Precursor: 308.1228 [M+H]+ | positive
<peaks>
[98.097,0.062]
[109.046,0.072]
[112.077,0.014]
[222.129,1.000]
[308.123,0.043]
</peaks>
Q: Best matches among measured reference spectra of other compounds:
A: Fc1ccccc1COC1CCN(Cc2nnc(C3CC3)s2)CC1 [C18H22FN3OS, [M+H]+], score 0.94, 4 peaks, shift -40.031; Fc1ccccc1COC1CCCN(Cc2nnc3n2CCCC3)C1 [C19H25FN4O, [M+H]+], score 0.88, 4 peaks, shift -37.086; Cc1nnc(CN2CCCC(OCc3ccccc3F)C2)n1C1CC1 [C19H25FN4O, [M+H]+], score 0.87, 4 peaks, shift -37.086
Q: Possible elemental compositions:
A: C15H18FN3OS (+0.2 ppm), C16H19FNO2P (+5.8 ppm), C12H19ClF5N (+9.5 ppm); 37 CHNOPSFCl formulas within 10 ppm
Q: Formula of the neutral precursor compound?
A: C15H18FN3OS
Q: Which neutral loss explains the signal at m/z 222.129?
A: C2H2N2S
Q: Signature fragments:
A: 109.046 = fluorobenzyl
Q: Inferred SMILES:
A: Fc1ccccc1COC1CCN(Cc2nncs2)CC1
Q: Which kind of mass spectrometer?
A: Bruker timsTOF Pro 2
Q: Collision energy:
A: 20 eV
Q: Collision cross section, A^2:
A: 166.7
